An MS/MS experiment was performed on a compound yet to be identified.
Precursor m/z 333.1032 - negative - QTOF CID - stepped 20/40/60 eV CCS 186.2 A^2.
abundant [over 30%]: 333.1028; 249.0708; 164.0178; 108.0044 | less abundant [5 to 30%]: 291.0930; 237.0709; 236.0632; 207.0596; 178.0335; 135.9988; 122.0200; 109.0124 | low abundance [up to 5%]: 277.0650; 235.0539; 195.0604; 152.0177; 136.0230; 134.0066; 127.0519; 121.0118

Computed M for [M-H]-: 333.1032 + 1.0073 = 334.1105
Mass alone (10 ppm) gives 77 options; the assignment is C15H18N4O3S, error +1.5 ppm, RDBE 9.
Which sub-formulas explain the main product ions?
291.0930 C13H15N4O2S-, loss of ketene (C2H2O)
249.0708 C12H13N2O2S-, loss of C3H4N2O
237.0709 C11H13N2O2S-, loss of C4H4N2O
236.0632 C11H12N2O2S-, loss of C4H5N2O
164.0178 C8H6NOS-, loss of C7H11N3O2
122.0200 C7H6S-, loss of C8H11N4O3
108.0044 C6H4S-, loss of C9H13N4O3
Rough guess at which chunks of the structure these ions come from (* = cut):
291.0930 *NCCNC(=O)c1ccc(SCc2nc(C)no2)cc1
249.0708 *CSc1ccc(C(=O)NCCNC(C)=O)cc1
237.0709 *Sc1ccc(C(=O)NCCNC(C)=O)cc1
236.0632 *Sc1ccc(C(=O)NCCNC(C)=O)cc1
The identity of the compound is CC(=O)NCCNC(=O)c1ccc(SCc2nc(C)no2)cc1, formula C15H18N4O3S.
